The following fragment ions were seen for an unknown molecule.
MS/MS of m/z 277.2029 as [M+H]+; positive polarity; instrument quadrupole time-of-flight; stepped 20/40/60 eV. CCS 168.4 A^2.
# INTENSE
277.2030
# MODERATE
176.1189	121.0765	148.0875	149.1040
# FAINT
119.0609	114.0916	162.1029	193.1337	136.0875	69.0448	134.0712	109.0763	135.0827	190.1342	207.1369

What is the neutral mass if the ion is [M+H]+? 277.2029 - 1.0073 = 276.1956 Da.
How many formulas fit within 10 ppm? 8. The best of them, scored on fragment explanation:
C12H25FN4O2 -1.9 ppm, 23%
C15H24N4O +2.2 ppm, 85%
C13H29N2O2P -3.8 ppm, 8%
C8H21FN10 +7.8 ppm, 41%
C12H28N4OS -10.0 ppm, 11%
C15H24N4O accounts for the largest share of fragment intensity and is selected (+2.2 ppm, RDBE 6).
Reading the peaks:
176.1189 C10H14N3+, loss of C5H11NO
148.0875 C8H10N3+, loss of C7H15NO
121.0765 C7H9N2+, loss of C8H16N2O
119.0609 C7H7N2+, loss of C8H18N2O
114.0916 C6H12NO+, loss of C9H13N3
Explained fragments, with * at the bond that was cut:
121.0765 *c1ccnc(C2CC2)n1
119.0609 *c1ccnc(C2CC2)n1
114.0916 *C(C)N(CCO)C(*)C
The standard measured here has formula C15H24N4O and structure CC1CN(c2ccnc(C3CC3)n2)CC(C)N1CCO.
